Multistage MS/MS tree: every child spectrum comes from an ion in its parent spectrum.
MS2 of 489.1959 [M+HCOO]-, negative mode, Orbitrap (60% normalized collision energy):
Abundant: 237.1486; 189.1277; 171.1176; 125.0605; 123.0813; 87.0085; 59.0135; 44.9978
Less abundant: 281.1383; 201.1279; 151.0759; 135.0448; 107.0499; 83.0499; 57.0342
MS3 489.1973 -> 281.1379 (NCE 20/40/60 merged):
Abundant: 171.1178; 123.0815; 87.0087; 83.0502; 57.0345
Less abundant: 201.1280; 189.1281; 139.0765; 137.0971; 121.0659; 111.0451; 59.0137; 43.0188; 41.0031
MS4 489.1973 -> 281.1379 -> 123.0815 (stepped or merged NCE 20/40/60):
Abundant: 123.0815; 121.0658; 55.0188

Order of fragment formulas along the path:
C22H33O12- -(C7H12O7)-> C15H21O5- -(C7H10O4)-> C8H11O-
Which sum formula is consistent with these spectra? C21H32O10
Is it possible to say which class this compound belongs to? Sesquiterpenoids
Molecular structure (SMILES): CC(C=CC1(O)C2(C)COC1(C)CC(O)C2)=CC(=O)OC1OC(CO)C(O)C(O)C1O
